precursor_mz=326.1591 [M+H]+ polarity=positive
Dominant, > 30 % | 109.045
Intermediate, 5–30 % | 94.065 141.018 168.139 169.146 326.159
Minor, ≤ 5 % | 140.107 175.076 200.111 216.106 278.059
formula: C17H24FNO2S
smiles: CC(C(=O)NCC1CCCCC1)S(=O)Cc1ccc(F)cc1
name: N-(cyclohexylmethyl)-2-[(4-fluorophenyl)methanesulfinyl]propanamide
instrument: Bruker timsTOF Pro 2
collision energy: 20 eV
ccs: 176.8
